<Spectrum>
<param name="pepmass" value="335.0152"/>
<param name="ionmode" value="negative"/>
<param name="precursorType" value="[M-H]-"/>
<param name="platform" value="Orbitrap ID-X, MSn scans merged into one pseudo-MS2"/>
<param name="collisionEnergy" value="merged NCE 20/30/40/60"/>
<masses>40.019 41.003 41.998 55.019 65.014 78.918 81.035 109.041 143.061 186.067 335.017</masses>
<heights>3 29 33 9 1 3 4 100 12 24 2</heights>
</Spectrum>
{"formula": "C13H13BrN4O2", "fragments": "109.041 C5H5N2O-; 55.019 C3H3O-; 41.998 CNO-; 41.003 C2HO-; 40.019 C2H2N-", "diagnostic_ions": "78.918 = bromide, 41.998 = cyanate", "smiles": "Cc1ccc(=O)n(CCNC(=O)c2cncc(Br)c2)n1"}
